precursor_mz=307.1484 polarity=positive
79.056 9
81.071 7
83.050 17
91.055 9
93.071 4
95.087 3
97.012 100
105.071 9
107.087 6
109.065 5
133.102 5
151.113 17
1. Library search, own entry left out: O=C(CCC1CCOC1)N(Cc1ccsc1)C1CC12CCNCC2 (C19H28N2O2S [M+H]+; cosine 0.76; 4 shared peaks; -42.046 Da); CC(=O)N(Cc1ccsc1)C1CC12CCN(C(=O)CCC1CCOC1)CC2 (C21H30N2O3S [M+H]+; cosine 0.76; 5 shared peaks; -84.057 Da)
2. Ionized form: [M+H]+
3. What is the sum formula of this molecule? C16H22N2O2S
4. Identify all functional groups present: urea; thiophene
5. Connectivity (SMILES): O=C(NCc1cccs1)NC1C2CCOC2C12CCCC2
6. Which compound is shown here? 3-{4-oxaspiro[bicyclo[3.2.0]heptane-6,1'-cyclopentan]-7-yl}-1-[(thiophen-2-yl)methyl]urea
7. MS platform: Bruker timsTOF Pro 2
8. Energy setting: 40 eV
9. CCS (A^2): 169.4
